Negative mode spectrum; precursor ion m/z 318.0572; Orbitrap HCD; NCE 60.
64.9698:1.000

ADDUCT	[M-H]-
FORMULA	C13H18ClNO4S
GROUPS	carboxylic acid, sulfonamide, benzene ring, aryl chloride
SMILES	CC(C)c1ccc(Cl)c(S(=O)(=O)N(C)C(C)C(=O)O)c1
